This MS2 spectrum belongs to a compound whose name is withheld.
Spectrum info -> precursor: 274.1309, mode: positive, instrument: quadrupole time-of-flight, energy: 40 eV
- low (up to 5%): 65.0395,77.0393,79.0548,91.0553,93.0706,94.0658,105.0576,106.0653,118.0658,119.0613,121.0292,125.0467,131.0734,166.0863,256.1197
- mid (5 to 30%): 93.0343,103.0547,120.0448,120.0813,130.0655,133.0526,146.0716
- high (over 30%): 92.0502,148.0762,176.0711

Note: [M+H]+ assumed; M = 274.1309 - 1.0073 = 273.1236 Da.
10 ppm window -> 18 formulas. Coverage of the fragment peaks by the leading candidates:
C10H16FN5O3 -0.3 ppm, 70%
C13H15N5O2 +3.8 ppm, 100%
C8H16ClN9 +7.0 ppm, 93%
C10H19N5O2S -8.5 ppm, 69%
C8H16ClN9 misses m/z 130.0655; C13H15N5O2 gets it as C9H8N+.
With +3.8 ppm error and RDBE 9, C13H15N5O2 fits the fragments better than the alternatives.
MS2 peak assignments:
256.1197 C13H14N5O+, loss of water (H2O)
176.0711 C10H10NO2+, loss of C3H6N4
148.0762 C9H10NO+, loss of C4H6N4O
131.0734 C9H9N+, loss of C4H7N4O2
130.0655 C9H8N+, loss of C4H8N4O2
125.0467 C4H5N4O+, loss of C9H11NO
120.0813 C8H10N+, loss of C5H6N4O2
120.0448 C7H6NO+, loss of C6H10N4O
92.0502 C6H6N+, loss of C7H10N4O2
Likely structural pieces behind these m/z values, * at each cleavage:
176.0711 *C(=O)c1cccc(NC(=O)CC)c1
148.0762 *c1cccc(NC(=O)CC)c1
125.0467 *C(=O)Nc1ncnn1C
92.0502 *Nc1cccc(*)c1
Here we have N-(1-methyl-1H-1,2,4-triazol-5-yl)-3-propanamidobenzamide, C13H15N5O2, whose SMILES is N(C(=O)c1cccc(NC(=O)CC)c1)c1ncnn1C.
